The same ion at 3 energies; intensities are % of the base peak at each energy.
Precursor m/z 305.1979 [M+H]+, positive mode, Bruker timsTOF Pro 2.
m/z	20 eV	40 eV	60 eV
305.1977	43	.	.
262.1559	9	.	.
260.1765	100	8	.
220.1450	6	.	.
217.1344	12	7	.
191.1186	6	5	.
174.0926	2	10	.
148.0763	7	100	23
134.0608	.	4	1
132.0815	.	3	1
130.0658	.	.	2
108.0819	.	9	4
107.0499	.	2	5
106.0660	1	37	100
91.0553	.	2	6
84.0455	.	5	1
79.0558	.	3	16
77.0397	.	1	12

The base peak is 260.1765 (C15H22N3O+) when the collision energy is low and 106.0660 (C7H8N+) when it is high.
1. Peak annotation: 260.1765 C15H22N3O+, 217.1344 C13H17N2O+, 148.0763 C9H10NO+, 106.0660 C7H8N+, 79.0558 C6H7+, 77.0397 C6H5+
2. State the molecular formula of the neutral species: C16H24N4O2
3. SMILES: CC(N)CC(=O)Nc1cccc(CN2CCCC2C(N)=O)c1
4. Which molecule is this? 1-{[3-(3-aminobutanamido)phenyl]methyl}pyrrolidine-2-carboxamide
